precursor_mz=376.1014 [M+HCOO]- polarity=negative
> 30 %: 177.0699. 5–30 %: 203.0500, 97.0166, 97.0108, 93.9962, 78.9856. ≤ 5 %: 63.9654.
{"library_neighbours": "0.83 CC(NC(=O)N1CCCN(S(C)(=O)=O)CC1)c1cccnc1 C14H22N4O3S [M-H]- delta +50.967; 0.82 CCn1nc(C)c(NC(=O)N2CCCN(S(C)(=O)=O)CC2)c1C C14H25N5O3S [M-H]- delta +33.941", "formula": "C13H21N3O3S2", "fragments": "203.0500 C7H11N2O3S-, 177.0699 C6H13N2O2S-, 97.0108 C5H5S-, 93.9962 CH4NO2S-, 78.9856 CH3O2S-", "smiles": "Cc1ccsc1CNC(=O)NC1CCCN(S(C)(=O)=O)C1", "instrument": "Bruker timsTOF Pro 2", "collision_energy": "40 eV", "ccs": "183.7"}
